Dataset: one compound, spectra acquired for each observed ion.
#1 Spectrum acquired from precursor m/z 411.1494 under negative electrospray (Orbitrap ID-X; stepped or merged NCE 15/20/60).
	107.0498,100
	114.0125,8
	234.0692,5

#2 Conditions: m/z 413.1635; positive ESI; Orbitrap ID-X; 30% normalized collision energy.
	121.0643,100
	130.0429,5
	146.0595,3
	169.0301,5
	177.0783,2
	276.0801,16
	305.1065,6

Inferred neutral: 412.1567 from 411.1494 as [M-H]-; 412.1562 from 413.1635 as [M+H]+
{"formula": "C21H24N4O3S", "fragments": "from the [M-H]- precursor, 114.0125 C3H4N3S-; 107.0498 C7H7O-", "name": "N-(4-methoxybenzyl)-2-({4-methyl-5-[(2-methylphenoxy)methyl]-4H-1,2,4-triazol-3-yl}sulfanyl)acetamide", "smiles": "COc1ccc(CNC(=O)CSc2nnc(COc3ccccc3C)n2C)cc1"}
